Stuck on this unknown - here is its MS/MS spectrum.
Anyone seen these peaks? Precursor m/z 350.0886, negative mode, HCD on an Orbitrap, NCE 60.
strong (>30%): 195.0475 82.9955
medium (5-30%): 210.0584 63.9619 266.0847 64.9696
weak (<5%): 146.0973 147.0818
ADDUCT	[M-H]-
NEUTRAL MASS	351.0963
PRECURSOR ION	C17H20NO3S2-
FRAGMENTS	266.0847 C13H16NO3S-, 210.0584 C10H12NO2S-, 195.0475 C10H11O2S-, 82.9955 C4H3S-, 64.9696 HO2S-, 63.9619 O2S-
FORMULA	C17H21NO3S2
RDBE	8
GROUPS	alcohol, sulfonamide, benzene ring, thiophene
SMILES	O=S(=O)(NCC(C)(O)c1cccs1)c1ccc2c(c1)CCCC2
